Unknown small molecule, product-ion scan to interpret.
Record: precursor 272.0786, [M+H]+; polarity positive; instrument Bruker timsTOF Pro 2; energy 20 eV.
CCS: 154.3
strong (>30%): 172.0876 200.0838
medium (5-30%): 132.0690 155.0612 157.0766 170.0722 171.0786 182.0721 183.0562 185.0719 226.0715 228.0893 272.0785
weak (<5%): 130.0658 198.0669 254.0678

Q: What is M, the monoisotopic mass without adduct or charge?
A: 271.0705
Q: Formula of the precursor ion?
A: C12H10N5O3+
Q: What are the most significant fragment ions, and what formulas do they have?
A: 254.0678 C12H8N5O2+; 228.0893 C11H10N5O+; 226.0715 C11H8N5O+; 130.0658 C9H8N+
Q: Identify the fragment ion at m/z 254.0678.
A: C12H8N5O2+
Q: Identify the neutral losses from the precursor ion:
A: H2O (water) to 254.0678, CO2 (carbon dioxide) to 228.0893, CH2O2 (formic acid (or H2O + CO)) to 226.0715
Q: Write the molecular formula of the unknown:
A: C12H9N5O3
Q: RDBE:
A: 11
Q: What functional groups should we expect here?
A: carboxylic acid, lactam, benzene ring
Q: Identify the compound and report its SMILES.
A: O=C1CCC2(C(=O)O)N1c1ccccc1-c1nnnn12
